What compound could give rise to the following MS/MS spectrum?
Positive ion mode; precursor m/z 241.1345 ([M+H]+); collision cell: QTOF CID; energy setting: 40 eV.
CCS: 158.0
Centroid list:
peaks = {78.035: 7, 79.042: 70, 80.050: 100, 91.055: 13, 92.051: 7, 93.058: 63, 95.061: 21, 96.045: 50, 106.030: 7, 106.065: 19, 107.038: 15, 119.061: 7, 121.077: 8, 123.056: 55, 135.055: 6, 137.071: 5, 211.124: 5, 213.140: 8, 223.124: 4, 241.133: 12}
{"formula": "C15H16N2O", "smiles": "O=C(NCCCc1ccccc1)c1ccncc1"}
